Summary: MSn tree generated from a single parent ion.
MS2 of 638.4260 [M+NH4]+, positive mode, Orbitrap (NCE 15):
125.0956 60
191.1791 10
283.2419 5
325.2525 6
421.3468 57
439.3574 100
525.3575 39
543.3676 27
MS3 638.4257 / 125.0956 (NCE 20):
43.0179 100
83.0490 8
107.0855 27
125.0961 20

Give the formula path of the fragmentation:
C35H60NO9+, minus C27H47NO8 gives C8H13O+
FORMULA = C35H56O9
SMILES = C=C(C)C(O)CCC(C)(O)C1(O)CCC2(C)C1C(OC(C)=O)CC1C3(C)CCC(OC(=O)CC(=O)O)C(C)(C)C3CCC12C
